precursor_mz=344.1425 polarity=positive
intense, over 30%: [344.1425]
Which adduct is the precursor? [M+H]+
Formulas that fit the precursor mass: C18H21N3O2S (-0.7 ppm), C16H23FNO4P (+1.0 ppm), C11H21N9S2 (-2.7 ppm), C15H22FN3O3S (-4.0 ppm); 27 CHNOPSFCl formulas within 5 ppm
What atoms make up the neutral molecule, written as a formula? C18H21N3O2S
Precursor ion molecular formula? C18H22N3O2S+
Instrument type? Orbitrap ID-X
Which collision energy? 20% (normalized)
